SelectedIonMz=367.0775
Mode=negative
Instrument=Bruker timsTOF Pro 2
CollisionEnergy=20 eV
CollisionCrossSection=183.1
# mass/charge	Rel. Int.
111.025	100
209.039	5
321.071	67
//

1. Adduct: [M+HCOO]-
2. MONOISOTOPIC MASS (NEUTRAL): 322.0787
3. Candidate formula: C15H15FN2O3S
4. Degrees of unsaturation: 9
5. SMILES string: s1cc(C(N)=O)cc1C(=O)NCC(C)Oc1ccc(F)cc1
